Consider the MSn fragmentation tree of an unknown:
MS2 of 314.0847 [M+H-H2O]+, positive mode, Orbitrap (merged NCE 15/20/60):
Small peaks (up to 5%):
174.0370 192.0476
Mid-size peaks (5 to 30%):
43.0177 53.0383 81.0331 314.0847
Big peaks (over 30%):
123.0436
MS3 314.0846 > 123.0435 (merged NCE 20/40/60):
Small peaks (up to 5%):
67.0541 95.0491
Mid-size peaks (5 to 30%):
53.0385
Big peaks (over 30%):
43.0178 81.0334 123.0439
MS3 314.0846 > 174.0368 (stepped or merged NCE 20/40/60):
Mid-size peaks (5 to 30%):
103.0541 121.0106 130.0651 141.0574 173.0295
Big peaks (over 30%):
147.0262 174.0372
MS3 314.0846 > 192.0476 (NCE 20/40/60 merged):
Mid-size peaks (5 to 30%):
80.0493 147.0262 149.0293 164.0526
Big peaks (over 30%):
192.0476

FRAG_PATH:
C17H16NO3S+ -(C10H9NOS)-> C7H7O2+
C17H16NO3S+ -(C7H8O3)-> C10H8NS+
C17H16NO3S+ -(C7H6O2)-> C10H10NOS+
Formula: C17H17NO4S
Smiles: Cc1cc(C(=O)NCC(O)(c2ccoc2)c2cccs2)c(C)o1
